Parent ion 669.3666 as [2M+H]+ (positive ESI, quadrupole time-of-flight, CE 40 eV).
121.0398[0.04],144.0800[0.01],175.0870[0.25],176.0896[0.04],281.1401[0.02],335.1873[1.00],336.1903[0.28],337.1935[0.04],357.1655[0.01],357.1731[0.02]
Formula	C20H22N4O
Smiles	c12ccccc1[nH]cc2CCNC(=O)c1ccc(NCC2CC2)nc1
